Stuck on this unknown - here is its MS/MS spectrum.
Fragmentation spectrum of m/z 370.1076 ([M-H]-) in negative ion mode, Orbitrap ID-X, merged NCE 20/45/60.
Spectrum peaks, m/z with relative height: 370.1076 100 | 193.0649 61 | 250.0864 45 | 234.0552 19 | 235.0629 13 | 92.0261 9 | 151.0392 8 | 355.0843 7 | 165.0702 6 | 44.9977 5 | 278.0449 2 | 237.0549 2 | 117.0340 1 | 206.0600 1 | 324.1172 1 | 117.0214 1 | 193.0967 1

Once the [M-H]- adduct is accounted for, M = 370.1076 + 1.0073 = 371.1149 Da.
50 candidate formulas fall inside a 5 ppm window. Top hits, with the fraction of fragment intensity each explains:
C13H15F2N7O4 -1.3 ppm, 99%
C23H17NO4 -2.4 ppm, 99%
C14H19FN5O4P -2.7 ppm, 99%
C12H22FN3O7S -3.7 ppm, 97%
C8H18F5N7O2S -3.8 ppm, 96%
Tied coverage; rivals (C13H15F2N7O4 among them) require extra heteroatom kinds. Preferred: C23H17NO4, -2.4 ppm, RDBE 16.
Working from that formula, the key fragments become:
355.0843 C22H13NO4-, loss of a methyl radical (CH3)
250.0864 C16H12NO2-, loss of C7H4O2
235.0629 C15H9NO2-, loss of C8H7O2
234.0552 C15H8NO2-, loss of C8H8O2
193.0649 C14H9O-, loss of C9H7NO3
92.0261 C6H4O-, loss of C17H12NO3
Portions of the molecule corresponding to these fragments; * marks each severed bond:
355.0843 *Oc1cccc(C(=O)Nc2oc3ccccc3c(=O)c2-c2ccccc2)c1
235.0629 *Nc1oc2ccccc2c(=O)c1-c1ccccc1
234.0552 *Nc1oc2ccccc2c(=O)c1-c1ccccc1
92.0261 *Oc1cccc(*)c1
What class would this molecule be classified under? Phenylpropanoids and polyketides > Isoflavonoids
Candidate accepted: COc1cccc(C(=O)Nc2oc3ccccc3c(=O)c2-c2ccccc2)c1, C23H17NO4.
